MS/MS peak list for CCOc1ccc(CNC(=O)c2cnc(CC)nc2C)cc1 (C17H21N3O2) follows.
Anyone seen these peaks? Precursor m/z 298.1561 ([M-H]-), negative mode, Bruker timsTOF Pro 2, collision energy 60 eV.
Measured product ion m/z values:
91.031 ... 5
93.034 ... 8
93.046 ... 6
106.054 ... 68
118.030 ... 18
119.062 ... 24
120.046 ... 21
121.078 ... 100
CCS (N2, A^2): 184.0
